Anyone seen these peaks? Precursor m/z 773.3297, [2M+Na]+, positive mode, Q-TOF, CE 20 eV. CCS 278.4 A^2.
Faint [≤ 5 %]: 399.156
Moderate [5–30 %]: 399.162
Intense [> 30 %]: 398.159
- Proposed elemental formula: C21H21N5O2
- MS2 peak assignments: 398.159 C21H21N5NaO2+
